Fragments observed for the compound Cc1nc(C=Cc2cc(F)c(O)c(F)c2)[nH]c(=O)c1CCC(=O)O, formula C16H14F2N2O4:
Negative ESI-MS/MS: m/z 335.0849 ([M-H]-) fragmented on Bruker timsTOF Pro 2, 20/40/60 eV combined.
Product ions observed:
{"peaks": [[153.015, 9, "C8H3F2O-"], [155.031, 23, "C8H5F2O-"], [160.019, 3], [177.047, 3], [180.026, 56], [181.010, 12], [227.062, 5, "C13H8FN2O-"], [235.049, 2, "C14H7N2O2-"], [255.057, 4, "C14H8FN2O2-"], [256.066, 3, "C14H9FN2O2-"], [275.063, 24, "C14H9F2N2O2-"], [276.070, 17], [289.079, 4, "C15H11F2N2O2-"], [291.095, 90, "C15H13F2N2O2-"], [317.074, 32, "C16H11F2N2O3-"], [335.085, 100, "C16H13F2N2O4-"]]}
